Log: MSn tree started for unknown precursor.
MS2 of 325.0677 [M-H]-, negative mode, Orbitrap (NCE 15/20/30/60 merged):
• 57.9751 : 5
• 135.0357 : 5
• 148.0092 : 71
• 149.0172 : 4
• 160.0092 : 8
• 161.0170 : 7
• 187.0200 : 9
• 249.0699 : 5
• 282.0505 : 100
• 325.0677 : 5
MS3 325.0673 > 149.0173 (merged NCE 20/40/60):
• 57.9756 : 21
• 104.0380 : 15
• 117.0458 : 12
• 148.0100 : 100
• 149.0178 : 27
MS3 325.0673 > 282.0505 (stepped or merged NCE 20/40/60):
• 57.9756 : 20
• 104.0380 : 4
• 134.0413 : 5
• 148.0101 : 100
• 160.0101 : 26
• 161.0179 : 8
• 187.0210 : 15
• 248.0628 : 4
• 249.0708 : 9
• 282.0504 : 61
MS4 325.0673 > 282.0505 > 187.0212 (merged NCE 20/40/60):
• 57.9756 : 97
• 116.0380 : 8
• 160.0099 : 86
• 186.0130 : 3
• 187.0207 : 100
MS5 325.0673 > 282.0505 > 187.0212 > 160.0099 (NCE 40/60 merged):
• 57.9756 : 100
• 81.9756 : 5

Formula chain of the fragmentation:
C15H10FN6S- -(C8H5FN4)-> C7H5N2S-
C15H10FN6S- -(HN3)-> C15H9FN3S-
{"formula": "C15H11FN6S", "smiles": "Fc1ccc(-n2nnnc2CSc2nc3ccccc3[nH]2)cc1"}
